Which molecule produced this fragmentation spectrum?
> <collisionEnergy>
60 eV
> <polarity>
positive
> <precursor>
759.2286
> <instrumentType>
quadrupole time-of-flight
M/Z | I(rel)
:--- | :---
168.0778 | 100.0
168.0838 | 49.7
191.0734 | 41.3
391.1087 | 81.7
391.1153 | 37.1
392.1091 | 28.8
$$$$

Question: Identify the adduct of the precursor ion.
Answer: [2M+Na]+
Question: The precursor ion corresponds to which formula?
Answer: C40H40N4NaO6S2+
Question: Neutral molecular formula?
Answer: C20H20N2O3S
Question: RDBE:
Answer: 12
Question: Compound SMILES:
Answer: COc1ccccc1S(=O)(=O)N(C)C(c1ccccc1)c1ccccn1
